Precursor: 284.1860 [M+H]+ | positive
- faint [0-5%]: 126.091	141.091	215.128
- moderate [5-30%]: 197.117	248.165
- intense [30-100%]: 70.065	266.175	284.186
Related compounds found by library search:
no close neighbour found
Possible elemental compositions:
C8H25N7O2S (-1.1 ppm), C15H25NO4 (+1.3 ppm), C16H21N5 (-3.4 ppm), C10H26ClN5O2 (+4.3 ppm), C9H26N5O3P (+4.9 ppm); 7 CHNOPSFCl formulas within 5 ppm
Write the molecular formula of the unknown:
C15H25NO4
Main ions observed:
266.175 C15H24NO3+; 248.165 C15H22NO2+; 197.117 C11H17O3+; 126.091 C7H12NO+; 70.065 C4H8N+
So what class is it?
Carbonyl compounds
Which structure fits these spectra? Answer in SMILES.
CC(C(=O)CCCCC(O)C(C)O)C(=O)N1C=CCC1
Instrument:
Orbitrap ID-X
CE:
NCE 15
